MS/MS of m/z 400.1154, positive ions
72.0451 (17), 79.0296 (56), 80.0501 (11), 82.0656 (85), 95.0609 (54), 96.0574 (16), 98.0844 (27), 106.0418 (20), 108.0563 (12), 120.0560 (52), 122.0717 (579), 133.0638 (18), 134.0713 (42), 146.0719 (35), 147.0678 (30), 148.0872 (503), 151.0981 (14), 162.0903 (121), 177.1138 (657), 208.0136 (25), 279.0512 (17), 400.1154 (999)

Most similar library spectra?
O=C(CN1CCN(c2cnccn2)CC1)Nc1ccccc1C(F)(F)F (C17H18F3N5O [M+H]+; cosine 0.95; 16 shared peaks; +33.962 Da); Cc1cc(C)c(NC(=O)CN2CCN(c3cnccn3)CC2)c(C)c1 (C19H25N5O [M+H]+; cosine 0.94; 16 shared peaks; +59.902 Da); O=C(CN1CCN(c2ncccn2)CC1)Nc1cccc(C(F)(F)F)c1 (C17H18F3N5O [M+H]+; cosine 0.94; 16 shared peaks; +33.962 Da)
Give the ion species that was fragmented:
[M+H]+
Which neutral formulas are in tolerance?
C17H17ClF3N5O (+1.9 ppm), C22H19F2NO2S (-5.8 ppm), C17H23ClN3O4P (-8.4 ppm); 168 CHNOPSFCl formulas within 10 ppm
What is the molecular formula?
C17H17ClF3N5O
Please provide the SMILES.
c1(NC(=O)CN2CCN(c3cnccn3)CC2)ccc(Cl)c(C(F)(F)F)c1
Instrument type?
Bruker timsTOF Pro 2
Collision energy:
stepped 20/40/60 eV
CCS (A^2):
197.6
